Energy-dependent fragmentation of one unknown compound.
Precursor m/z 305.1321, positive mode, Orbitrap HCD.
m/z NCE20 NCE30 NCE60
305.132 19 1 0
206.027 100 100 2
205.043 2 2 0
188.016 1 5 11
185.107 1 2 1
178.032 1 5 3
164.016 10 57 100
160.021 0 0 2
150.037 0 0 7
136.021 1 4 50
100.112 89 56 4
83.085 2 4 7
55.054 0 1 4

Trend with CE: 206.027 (C10H8NO2S+) dominant early, 164.016 (C8H6NOS+) dominant late.
- What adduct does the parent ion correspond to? [M+H]+
- Formula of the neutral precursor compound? C16H20N2O2S
- Tentative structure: C1CCC(NC(=O)CC2Sc3ccccc3NC2=O)CC1
